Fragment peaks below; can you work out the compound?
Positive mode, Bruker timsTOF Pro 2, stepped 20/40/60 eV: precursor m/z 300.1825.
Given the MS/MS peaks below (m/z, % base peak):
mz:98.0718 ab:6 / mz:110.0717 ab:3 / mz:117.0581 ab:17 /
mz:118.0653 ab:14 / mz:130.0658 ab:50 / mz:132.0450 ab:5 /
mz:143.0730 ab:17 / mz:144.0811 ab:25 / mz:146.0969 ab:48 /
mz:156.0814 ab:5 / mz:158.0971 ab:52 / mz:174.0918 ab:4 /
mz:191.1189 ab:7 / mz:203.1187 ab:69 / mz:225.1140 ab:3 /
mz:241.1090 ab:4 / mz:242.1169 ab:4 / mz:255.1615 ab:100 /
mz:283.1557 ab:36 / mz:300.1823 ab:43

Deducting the [M+H]+ adduct from the precursor gives 300.1825 - 1.0073 = 299.1752 Da.
Neutral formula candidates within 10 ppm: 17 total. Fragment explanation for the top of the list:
C13H22FN5O2 -1.8 ppm, 53%
C16H21N5O +2.0 ppm, 100%
C14H26N3O2P -3.5 ppm, 45%
C9H26N5O4P +10.0 ppm, 46%
In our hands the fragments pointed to C16H21N5O: +2.0 ppm, RDBE 9.
Formulas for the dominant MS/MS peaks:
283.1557 C16H19N4O+, loss of ammonia (H3N)
255.1615 C15H19N4+, loss of formamide (or NH3 + CO) (CH3NO)
203.1187 C12H15N2O+, loss of C4H7N3
158.0971 C11H12N+, loss of C5H10N4O
146.0969 C10H12N+, loss of C6H10N4O
144.0811 C10H10N+, loss of C6H12N4O
143.0730 C10H9N+, loss of C6H13N4O
130.0658 C9H8N+, loss of C7H14N4O
117.0581 C8H7N+, loss of C8H15N4O
Bond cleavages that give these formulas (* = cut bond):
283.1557 *C(=O)C1CC(C)N(Cc2n[nH]c(CC)n2)c2ccccc21
255.1615 *C1CC(C)N(Cc2n[nH]c(CC)n2)c2ccccc21
203.1187 *CN1c2ccccc2C(C(N)=O)CC1C
158.0971 *CN1c2ccccc2C(*)CC1C
Annotation: CCc1nc(CN2c3ccccc3C(C(N)=O)CC2C)n[nH]1, C16H21N5O
